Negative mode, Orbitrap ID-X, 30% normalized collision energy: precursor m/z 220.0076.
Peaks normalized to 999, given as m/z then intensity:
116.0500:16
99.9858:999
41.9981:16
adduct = [M-H]-
neutral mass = 221.0147
formula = C10H7NO3S
smiles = O=C(O)c1cccc(Oc2nccs2)c1
